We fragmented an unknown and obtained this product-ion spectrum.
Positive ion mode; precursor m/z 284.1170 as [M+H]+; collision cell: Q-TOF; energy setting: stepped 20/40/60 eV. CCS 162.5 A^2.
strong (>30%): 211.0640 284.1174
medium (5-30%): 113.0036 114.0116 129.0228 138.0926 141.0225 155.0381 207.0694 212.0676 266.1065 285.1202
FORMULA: C13H18ClN3O2
SMILES: C(=O)(CC1(O)CCCN(c2ccncc2Cl)C1)NC
